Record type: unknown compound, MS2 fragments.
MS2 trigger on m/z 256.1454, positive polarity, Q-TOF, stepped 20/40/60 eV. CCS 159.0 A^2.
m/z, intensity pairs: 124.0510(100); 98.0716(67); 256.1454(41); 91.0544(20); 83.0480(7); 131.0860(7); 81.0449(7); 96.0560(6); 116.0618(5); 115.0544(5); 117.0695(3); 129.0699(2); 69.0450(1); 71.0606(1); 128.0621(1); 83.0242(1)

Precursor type [M+H]+; M(neutral) = 256.1454 - 1.0073 = 255.1381 Da.
12 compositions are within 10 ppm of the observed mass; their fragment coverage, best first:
C15H17N3O +3.8 ppm, 100%
C12H18FN3O2 -0.7 ppm, 97%
C12H21N3OS -9.4 ppm, 96%
Tied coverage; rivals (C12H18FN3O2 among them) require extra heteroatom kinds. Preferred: C15H17N3O, +3.8 ppm, RDBE 9.
Sub-formulas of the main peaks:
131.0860 C10H11+, loss of C5H7N3O
124.0510 C5H6N3O+, loss of C10H12
116.0618 C9H8+, loss of C6H10N3O
115.0544 C9H7+, loss of C6H11N3O
98.0716 C4H8N3+, loss of C11H10O
96.0560 C4H6N3+, loss of C11H12O
91.0544 C7H7+, loss of C8H11N3O; benzyl/tropylium
83.0480 C5H7O+, loss of C10H11N3
81.0449 C4H5N2+, loss of C11H13NO
Assigned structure Cn1nccc1NC(=O)CC1CC1c1ccccc1; molecular formula C15H17N3O.
Some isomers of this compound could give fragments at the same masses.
